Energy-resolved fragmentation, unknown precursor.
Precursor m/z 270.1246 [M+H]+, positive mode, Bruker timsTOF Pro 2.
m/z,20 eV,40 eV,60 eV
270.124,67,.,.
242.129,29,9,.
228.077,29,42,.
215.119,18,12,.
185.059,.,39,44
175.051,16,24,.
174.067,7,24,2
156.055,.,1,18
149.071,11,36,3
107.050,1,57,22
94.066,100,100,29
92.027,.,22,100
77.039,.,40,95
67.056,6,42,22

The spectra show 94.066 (C6H8N+) as the strongest signal at low energy, with 92.027 (C4H2N3+) taking its place at high energy.
Formula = C15H15N3O2
Name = 1-[3-(3-methoxyphenyl)-1,2,4-oxadiazol-5-yl]cyclopentane-1-carbonitrile
Smiles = COc1cccc(-c2noc(C3(C#N)CCCC3)n2)c1
